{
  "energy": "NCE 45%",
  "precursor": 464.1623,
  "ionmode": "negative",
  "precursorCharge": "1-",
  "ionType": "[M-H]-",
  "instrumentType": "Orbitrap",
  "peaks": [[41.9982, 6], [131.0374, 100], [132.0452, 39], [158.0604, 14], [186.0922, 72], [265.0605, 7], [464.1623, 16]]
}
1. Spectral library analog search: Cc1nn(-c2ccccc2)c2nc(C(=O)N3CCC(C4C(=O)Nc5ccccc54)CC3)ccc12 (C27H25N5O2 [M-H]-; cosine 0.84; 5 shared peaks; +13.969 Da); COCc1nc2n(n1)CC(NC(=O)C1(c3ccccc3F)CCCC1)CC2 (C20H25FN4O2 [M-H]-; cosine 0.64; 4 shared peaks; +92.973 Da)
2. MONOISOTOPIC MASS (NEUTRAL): 465.1689
3. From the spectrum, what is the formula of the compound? C28H23N3O4
4. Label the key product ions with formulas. 186.0922 C12H12NO-, 132.0452 C8H6NO-, 131.0374 C8H5NO-
5. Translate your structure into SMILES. O=C1Nc2ccccc2C1C1CCN(C(=O)c2cccc(N3C(=O)c4ccccc4C3=O)c2)CC1
